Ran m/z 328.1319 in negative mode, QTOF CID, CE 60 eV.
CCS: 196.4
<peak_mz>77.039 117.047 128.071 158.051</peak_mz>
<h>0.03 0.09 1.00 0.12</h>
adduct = [M-H]-
precursor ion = C17H18N3O4-
formula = C17H19N3O4
groups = carboxylic acid; amide; benzene ring; piperidine
smiles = O=C(O)C1CCN(C(=O)CCc2nc(-c3ccccc3)no2)CC1
name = 1-[3-(3-phenyl-1,2,4-oxadiazol-5-yl)propanoyl]piperidine-4-carboxylic acid
